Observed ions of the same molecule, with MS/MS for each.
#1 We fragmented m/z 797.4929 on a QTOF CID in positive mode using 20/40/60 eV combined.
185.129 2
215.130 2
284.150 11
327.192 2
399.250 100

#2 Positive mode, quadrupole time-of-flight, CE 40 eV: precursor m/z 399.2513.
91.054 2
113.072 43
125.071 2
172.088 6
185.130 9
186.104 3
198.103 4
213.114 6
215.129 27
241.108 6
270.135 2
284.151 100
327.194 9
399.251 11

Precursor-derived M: 398.2428 from 797.4929 as [2M+H]+; 398.2440 from 399.2513 as [M+H]+.
{"formula": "C21H30N6O2", "fragments": "from the [2M+H]+ precursor, 399.250 C21H31N6O2+, 284.150 C15H18N5O+", "smiles": "CC1(C)COCCN1CCNC(=O)N1CCn2c(Cc3ccccc3)nnc2C1", "name": "3-benzyl-N-[2-(3,3-dimethylmorpholin-4-yl)ethyl]-5H,6H,7H,8H-[1,2,4]triazolo[4,3-a]pyrazine-7-carboxamide"}
